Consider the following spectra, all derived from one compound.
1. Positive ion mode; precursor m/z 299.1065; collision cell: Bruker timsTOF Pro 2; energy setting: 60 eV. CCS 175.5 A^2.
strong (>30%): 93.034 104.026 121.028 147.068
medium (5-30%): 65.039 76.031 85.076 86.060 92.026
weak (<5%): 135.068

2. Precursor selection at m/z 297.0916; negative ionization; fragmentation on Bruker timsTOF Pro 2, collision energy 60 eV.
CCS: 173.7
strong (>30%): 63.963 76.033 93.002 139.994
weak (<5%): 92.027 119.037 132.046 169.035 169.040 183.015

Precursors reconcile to 298.0992 from 299.1065 as [M+H]+; 298.0989 from 297.0916 as [M-H]-.
formula: C13H18N2O4S
fragments: from the [M+H]+ precursor, 147.068 C9H9NO+, 104.026 C7H4O+, 86.060 C4H8NO+, 85.076 C4H9N2+, 76.031 C6H4+
smiles: CCS(=O)(=O)c1ccc(C(=O)NCCNC(C)=O)cc1
